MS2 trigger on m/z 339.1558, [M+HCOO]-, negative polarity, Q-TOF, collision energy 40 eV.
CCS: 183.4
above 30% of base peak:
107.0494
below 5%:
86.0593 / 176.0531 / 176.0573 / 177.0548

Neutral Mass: 294.1580
Candidate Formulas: C15H22N2O4 (-1.2 ppm), C13H21F3N2O2 (+7.1 ppm), C14H27ClO4 (-7.4 ppm), C18H24ClF (+8.6 ppm), C11H26N4OS2 (+9.5 ppm); 22 CHNOPSFCl formulas within 10 ppm
Formula: C15H22N2O4
Fragments: 107.0494 C7H7O-
Groups: alcohol; urea; benzene ring; morpholine
Smiles: Cc1ccc(OCCNC(=O)N2CCOC(CO)C2)cc1
